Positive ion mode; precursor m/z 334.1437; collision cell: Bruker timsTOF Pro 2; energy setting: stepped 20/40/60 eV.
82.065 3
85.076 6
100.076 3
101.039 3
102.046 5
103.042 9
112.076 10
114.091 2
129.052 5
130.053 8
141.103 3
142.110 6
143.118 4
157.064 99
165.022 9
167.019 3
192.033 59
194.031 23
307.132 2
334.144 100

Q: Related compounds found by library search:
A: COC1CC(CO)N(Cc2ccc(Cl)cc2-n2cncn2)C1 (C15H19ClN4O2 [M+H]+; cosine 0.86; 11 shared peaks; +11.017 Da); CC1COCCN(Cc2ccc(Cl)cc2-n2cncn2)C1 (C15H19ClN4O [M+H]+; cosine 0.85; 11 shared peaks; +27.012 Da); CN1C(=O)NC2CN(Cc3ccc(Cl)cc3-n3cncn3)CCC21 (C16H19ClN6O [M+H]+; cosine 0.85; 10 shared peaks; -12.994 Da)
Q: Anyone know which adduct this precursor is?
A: [M+H]+
Q: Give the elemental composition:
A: C16H20ClN5O
Q: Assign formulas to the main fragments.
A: 192.033 C9H7ClN3+; 143.118 C7H15N2O+; 112.076 C6H10NO+; 103.042 C7H5N+; 85.076 C4H9N2+
Q: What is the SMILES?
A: CN1CCOC2CN(Cc3ccc(Cl)cc3-n3cncn3)CC21
